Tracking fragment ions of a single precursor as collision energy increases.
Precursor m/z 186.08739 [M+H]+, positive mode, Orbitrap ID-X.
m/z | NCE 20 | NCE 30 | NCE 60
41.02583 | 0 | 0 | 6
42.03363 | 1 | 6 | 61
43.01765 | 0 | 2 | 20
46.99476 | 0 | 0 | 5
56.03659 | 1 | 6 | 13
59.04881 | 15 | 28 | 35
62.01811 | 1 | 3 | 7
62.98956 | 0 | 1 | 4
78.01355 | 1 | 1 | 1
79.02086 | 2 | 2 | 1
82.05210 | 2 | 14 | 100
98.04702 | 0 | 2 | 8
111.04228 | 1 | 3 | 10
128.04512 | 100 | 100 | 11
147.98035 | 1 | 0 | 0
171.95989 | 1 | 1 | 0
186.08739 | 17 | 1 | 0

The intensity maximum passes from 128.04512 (C4H6N3O2+) at low energy to 82.05210 (C4H6N2+) at high energy.
1. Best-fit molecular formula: C7H11N3O3
2. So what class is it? Azoles / Imidazoles
3. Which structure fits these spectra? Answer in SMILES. Cc1ncc([N+](=O)[O-])n1CC(C)O
4. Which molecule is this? Secnidazole
